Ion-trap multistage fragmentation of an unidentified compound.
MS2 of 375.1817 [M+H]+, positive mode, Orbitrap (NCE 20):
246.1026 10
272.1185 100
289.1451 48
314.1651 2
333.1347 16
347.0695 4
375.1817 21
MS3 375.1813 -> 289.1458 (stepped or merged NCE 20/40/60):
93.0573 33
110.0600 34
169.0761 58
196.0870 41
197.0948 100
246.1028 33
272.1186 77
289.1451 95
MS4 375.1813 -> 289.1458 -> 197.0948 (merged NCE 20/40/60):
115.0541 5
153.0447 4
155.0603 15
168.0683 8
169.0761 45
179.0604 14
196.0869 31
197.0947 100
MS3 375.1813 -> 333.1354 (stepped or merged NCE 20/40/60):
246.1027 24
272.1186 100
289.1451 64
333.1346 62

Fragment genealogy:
C22H23N4O2+ -(C4H6O2)-> C18H17N4+ -(C6H6N)-> C12H11N3+
C22H23N4O2+ -(C3H6)-> C19H17N4O2+
Elemental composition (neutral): C22H22N4O2
What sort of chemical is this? Organoheterocyclic compounds > Indoles and derivatives > N-alkylindoles
Structure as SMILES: CC(C)OC(=O)NC1Cc2c(n(Cc3ccccn3)c3ccc(C#N)cc23)C1
